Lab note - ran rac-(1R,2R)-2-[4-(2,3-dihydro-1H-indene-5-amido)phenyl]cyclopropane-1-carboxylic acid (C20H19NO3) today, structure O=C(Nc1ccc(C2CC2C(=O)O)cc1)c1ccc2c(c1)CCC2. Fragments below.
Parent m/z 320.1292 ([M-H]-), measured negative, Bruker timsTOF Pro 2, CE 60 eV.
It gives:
**high (30-100%)** 132.081 [C9H10N-]
**mid (5-30%)** 274.124 [C19H16NO-],157.052 [C10H7NO-],156.044 [C10H6NO-],140.049 [C10H6N-],133.066 [C9H9O-],131.072,115.054 [C9H7-],106.066 [C7H8N-],104.050 [C7H6N-],91.055 [C7H7-]
**low (0-5%)** 236.107 [C16H14NO-],132.044 [C8H6NO-],117.068,103.057
Collision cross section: 192.1
